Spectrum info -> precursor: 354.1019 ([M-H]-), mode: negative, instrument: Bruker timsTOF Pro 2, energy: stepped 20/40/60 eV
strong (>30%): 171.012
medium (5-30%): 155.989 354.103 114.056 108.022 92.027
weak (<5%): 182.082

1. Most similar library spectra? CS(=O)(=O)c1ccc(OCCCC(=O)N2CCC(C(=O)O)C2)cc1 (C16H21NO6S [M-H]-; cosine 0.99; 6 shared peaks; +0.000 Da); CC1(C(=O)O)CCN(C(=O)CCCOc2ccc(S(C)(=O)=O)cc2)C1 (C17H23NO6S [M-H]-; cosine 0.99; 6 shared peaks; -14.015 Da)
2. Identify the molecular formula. C16H21NO6S
3. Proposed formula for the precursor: C16H20NO6S-
4. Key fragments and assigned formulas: 171.012 C7H7O3S-, 155.989 C6H4O3S-, 114.056 C5H8NO2-
5. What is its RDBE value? 7
6. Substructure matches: carboxylic acid, amide, sulfone, benzene ring, pyrrolidine
7. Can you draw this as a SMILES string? CS(=O)(=O)c1ccc(OCCCC(=O)N2CCCC2C(=O)O)cc1
